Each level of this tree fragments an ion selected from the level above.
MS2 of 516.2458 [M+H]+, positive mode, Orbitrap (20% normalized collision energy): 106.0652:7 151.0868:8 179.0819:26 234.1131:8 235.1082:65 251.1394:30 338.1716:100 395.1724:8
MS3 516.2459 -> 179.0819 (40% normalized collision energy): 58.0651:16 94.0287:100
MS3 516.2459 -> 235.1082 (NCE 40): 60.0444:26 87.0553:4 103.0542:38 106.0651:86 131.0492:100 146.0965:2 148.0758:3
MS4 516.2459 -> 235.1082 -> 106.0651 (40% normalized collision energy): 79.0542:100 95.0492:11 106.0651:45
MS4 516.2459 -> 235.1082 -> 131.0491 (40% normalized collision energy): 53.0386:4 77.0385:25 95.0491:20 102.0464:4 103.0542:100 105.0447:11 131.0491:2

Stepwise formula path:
C25H34N5O7+ -(C16H23N3O5)-> C9H11N2O2+
C25H34N5O7+ -(C13H19N3O4)-> C12H15N2O3+ -(C5H7NO3)-> C7H8N+
C25H34N5O7+ -(C13H19N3O4)-> C12H15N2O3+ -(C3H8N2O2)-> C9H7O+
Elemental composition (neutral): C25H33N5O7
Superclass/class: Organic acids and derivatives > Peptidomimetics > Hybrid peptides
Compound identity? Asterinin D
Output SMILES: CCC(NC(=O)CC(NC(=O)C(CO)NC(=O)C(CC)NC(=O)c1ccc[nH]1)c1ccccc1)C(=O)O
